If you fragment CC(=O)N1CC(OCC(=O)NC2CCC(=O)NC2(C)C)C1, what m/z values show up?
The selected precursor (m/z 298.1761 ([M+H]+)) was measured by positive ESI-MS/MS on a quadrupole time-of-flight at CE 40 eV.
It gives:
TALL: 126.0919 [C7H12NO+]. MEDIUM: 81.0705 [C6H9+], 84.0815 [C5H10N+], 98.0970 [C6H12N+], 108.0813 [C7H10N+], 109.0653 [C7H9O+], 116.0710 [C5H10NO2+], 125.1078 [C7H13N2+], 131.0819 [C5H11N2O2+], 138.0917 [C8H12NO+], 166.0867 [C9H12NO2+], 183.1136 [C9H15N2O2+].
CCS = 161.6
